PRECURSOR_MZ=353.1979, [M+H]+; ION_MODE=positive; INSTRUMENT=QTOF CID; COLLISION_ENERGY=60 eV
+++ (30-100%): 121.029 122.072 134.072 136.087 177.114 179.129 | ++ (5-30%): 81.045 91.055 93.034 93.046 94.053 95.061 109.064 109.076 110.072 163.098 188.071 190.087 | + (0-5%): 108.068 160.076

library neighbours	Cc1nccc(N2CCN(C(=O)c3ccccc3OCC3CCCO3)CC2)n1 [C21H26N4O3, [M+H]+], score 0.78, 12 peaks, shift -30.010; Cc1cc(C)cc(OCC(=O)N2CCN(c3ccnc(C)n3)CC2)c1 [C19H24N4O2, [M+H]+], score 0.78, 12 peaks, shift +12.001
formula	C20H24N4O2
smiles	Cc1nccc(N2CCN(C(=O)c3ccccc3OCC3CC3)CC2)n1
